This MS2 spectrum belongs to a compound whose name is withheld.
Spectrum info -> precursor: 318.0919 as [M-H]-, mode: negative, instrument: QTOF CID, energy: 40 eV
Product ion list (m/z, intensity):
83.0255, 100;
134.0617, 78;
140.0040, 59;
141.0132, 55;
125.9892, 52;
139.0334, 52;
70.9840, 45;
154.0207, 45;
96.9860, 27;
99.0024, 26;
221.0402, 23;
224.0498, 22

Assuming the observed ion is [M-H]-, M is 318.0919 + 1.0073 = 319.0992 Da.
Even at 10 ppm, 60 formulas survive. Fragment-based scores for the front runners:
C15H17N3O3S +0.4 ppm, 100%
C10H20F2NO6P -1.4 ppm, 92%
C10H18ClN7OS +3.0 ppm, 100%
C12H18FN3O4S -3.2 ppm, 100%
C9H18N7O2PS +3.6 ppm, 100%
Coverage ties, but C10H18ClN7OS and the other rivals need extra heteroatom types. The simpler C15H17N3O3S is right (+0.4 ppm; RDBE 9).
Fragment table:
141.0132 C5H5N2OS-, loss of C10H11NO2
140.0040 C5H4N2OS-, loss of C10H12NO2
139.0334 C6H7N2S-, loss of C9H9NO3
134.0617 C8H8NO-, loss of C7H8N2O2S
125.9892 C4H2N2OS-, loss of C11H14NO2
99.0024 C3H3N2S-, loss of C12H13NO3
96.9860 C3HN2S-, loss of C12H15NO3
This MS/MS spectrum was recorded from CC(=O)Nc1nc(C(=O)N(Cc2ccc(C)o2)C2CC2)cs1, which has the formula C15H17N3O3S.
